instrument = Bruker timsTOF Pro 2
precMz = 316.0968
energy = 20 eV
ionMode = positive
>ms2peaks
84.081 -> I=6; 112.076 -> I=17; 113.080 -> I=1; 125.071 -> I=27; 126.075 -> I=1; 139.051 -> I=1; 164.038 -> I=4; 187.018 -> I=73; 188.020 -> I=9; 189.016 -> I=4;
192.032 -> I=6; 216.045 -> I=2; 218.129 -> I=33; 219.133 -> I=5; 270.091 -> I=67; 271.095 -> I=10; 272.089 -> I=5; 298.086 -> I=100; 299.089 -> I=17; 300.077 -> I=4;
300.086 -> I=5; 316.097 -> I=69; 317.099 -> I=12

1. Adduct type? [M+H]+
2. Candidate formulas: C9H18FN3O6S (-1.6 ppm), C12H17N3O5S (+2.0 ppm), C9H15F6NO4 (-3.2 ppm), C12H20ClF2NO2S (+7.6 ppm), C9H21N3O5S2 (-8.7 ppm); 55 CHNOPSFCl formulas within 10 ppm
3. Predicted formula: C12H17N3O5S
4. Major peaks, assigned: 298.086 C12H16N3O4S+, 270.091 C11H16N3O3S+, 187.018 C6H7N2O3S+
5. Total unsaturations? 6
6. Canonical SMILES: O=C(O)C1CCCN(S(=O)(=O)c2cnn3c2OCCC3)C1
